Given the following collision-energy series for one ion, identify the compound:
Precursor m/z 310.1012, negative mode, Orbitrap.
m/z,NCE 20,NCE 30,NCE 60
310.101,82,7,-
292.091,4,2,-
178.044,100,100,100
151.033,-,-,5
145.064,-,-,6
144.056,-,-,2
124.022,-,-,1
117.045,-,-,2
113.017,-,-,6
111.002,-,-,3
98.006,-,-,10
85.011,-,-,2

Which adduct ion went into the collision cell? [M-H]-. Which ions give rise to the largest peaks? 178.044 C8H8N3S-. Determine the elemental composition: C17H17N3OS. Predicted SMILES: Cc1sc(-c2ccn[nH]2)cc1NC(=O)CCc1ccccc1. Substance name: N-[2-METHYL-5-(1H-PYRAZOL-5-YL)THIOPHEN-3-YL]-3-PHENYLPROPANAMIDE.
